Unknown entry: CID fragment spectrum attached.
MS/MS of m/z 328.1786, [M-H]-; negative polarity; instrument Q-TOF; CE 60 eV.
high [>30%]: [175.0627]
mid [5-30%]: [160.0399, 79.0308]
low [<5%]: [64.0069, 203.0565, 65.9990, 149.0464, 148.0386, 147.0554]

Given [M-H]-, one obtains M = 328.1786 + 1.0073 = 329.1859 Da.
Accurate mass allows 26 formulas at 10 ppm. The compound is C17H23N5O2 (+2.1 ppm, 9 rings plus double bonds).
Fragment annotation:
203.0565 C9H7N4O2-, loss of C8H15N
175.0627 C8H7N4O-, loss of C9H15NO
149.0464 C6H5N4O-, loss of C11H17NO
Result: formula C17H23N5O2, SMILES Cn1ncc2c(=O)[nH]c(CCC(=O)N3CC(C4CCCC4)C3)nc21
